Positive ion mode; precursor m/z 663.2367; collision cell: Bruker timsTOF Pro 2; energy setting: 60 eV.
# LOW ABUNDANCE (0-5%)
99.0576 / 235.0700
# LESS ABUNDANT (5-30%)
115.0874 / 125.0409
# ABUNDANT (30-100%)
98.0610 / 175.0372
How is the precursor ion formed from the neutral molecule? [2M+H]+. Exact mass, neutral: 331.1144. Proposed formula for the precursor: C28H33F6N6O6+. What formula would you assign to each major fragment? 115.0874 C5H11N2O+, 98.0610 C5H8NO+. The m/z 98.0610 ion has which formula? C5H8NO+. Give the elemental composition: C14H16F3N3O3. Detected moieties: lactam; urea; benzene ring; aryl fluoride. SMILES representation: CN1CC(NC(=O)NCc2ccc(OC(F)F)cc2F)CC1=O.
